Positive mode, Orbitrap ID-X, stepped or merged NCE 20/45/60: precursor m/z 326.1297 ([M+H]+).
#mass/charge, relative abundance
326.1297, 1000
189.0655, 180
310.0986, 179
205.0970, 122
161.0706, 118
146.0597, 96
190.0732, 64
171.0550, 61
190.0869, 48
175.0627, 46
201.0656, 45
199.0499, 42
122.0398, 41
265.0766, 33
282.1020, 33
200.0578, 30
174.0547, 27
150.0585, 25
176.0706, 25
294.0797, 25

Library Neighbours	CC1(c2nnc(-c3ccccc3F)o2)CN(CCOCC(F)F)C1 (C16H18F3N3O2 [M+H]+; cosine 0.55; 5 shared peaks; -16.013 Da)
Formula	C18H16FN3O2
Fragments	310.0986 C17H13FN3O2+; 201.0656 C11H9N2O2+; 171.0550 C10H7N2O+
Class	Anisoles
Smiles	COc1cc2c(cc1OC)-c1[nH]nc(Nc3cccc(F)c3)c1C2
